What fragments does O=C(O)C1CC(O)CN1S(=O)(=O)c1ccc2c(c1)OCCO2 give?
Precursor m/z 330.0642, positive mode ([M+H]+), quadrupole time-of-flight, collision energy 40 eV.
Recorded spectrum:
86.0609:6 [C4H8NO+];107.0133:33 [C6H3O2+];135.0448:100 [C8H7O2+];151.0394:15;153.0555:2;163.0510:7;199.0065:17 [C8H7O4S+]
CCS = 167.1
